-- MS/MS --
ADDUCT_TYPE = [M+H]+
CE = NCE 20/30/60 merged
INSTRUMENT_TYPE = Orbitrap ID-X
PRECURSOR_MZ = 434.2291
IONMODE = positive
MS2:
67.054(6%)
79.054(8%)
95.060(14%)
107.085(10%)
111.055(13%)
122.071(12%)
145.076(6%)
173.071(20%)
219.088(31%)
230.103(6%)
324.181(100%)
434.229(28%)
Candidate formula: C23H27N7O2. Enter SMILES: Cc1cnc(OCC23CCCC2CN(C(=O)c2ccc(-n4nc(C)cc4C)nn2)C3)nc1.
